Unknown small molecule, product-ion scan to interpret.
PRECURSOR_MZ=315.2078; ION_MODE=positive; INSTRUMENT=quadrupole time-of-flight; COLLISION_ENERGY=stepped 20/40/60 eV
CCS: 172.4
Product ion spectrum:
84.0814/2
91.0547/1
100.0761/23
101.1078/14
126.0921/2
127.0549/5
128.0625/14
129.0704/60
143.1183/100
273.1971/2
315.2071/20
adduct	[M+H]+
formula	C19H26N2O2
smiles	CC(=O)N1CCCN(C(=O)CC2CCc3ccccc3C2)CC1
name	1-(4-acetyl-1,4-diazepan-1-yl)-2-(1,2,3,4-tetrahydronaphthalen-2-yl)ethan-1-one
